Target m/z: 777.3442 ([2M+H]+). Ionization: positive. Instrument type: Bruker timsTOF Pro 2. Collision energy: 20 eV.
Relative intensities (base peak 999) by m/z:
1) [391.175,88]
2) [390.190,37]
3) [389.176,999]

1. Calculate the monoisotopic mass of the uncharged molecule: 388.1681
2. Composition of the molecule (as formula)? C18H24N6O2S
